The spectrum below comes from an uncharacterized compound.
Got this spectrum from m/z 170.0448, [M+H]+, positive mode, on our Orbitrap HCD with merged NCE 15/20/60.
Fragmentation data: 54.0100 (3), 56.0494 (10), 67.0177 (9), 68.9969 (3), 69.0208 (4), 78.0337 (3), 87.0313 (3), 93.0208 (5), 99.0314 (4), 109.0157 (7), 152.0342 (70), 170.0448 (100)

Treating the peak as [M+H]+ leaves a neutral of 170.0448 - 1.0073 = 169.0375 Da.
With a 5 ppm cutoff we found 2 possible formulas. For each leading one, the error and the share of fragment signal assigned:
C7H7NO4 +0.1 ppm, 100%
C5H9F2NOS +1.4 ppm, 72%
Under C7H7NO4, m/z 109.0157 reads as C5H3NO2+; under C5H9F2NOS it has no valid formula.
In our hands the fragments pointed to C7H7NO4: +0.1 ppm, RDBE 5.
Candidate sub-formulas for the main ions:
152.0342 C7H6NO3+, loss of water (H2O)
109.0157 C5H3NO2+, loss of C2H5O2
93.0208 C5H3NO+, loss of C2H5O3
78.0337 C5H4N+, loss of C2H4O4
Formula C7H7NO4 - structure COc1cc[nH]c(=O)c1C(=O)O.
